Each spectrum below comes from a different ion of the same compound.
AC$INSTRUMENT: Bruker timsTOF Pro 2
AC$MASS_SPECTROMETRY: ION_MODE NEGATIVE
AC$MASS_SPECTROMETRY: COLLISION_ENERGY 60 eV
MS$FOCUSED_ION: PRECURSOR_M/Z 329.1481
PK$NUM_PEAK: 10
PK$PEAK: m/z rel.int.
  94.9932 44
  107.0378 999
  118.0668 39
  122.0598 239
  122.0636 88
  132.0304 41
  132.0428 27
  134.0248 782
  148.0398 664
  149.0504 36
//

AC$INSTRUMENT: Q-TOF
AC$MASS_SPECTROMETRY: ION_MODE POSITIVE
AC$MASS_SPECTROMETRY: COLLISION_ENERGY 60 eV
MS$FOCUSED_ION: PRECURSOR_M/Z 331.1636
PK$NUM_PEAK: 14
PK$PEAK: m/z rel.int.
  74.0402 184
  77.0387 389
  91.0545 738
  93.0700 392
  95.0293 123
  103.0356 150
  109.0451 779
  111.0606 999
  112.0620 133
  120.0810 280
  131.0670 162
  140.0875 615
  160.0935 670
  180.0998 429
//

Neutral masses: 330.1554 from 329.1481 as [M-H]-; 330.1563 from 331.1636 as [M+H]+.
formula: C16H21F3N2O2
fragments: from the [M+H]+ precursor, 180.0998 C8H13F3N+, 160.0935 C8H12F2N+, 140.0875 C8H11FN+, 111.0606 C7H8F+, 91.0545 C7H7+
smiles: COc1cccc(NC(=O)CN2CCC(C(F)(F)F)C2(C)C)c1
name: 2-[2,2-dimethyl-3-(trifluoromethyl)pyrrolidin-1-yl]-N-(3-methoxyphenyl)acetamide
